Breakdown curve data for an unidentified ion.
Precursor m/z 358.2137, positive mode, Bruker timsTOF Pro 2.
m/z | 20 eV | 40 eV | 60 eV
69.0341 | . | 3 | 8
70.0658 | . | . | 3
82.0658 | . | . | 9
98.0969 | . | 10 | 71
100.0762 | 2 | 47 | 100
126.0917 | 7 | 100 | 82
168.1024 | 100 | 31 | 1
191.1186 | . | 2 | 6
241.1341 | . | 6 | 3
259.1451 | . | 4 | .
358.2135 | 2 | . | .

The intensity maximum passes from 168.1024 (C9H14NO2+) at low energy to 100.0762 (C5H10NO+) at high energy.
1. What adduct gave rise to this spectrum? [M+H]+
2. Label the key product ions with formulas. 168.1024 C9H14NO2+; 126.0917 C7H12NO+; 100.0762 C5H10NO+; 98.0969 C6H12N+
3. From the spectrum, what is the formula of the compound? C20H27N3O3
4. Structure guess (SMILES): CC(CC(=O)Nc1cccc(N2CCCCC2=O)c1)N1CCCCC1=O
5. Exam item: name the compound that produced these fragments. 3-(2-oxopiperidin-1-yl)-N-[3-(2-oxopiperidin-1-yl)phenyl]butanamide
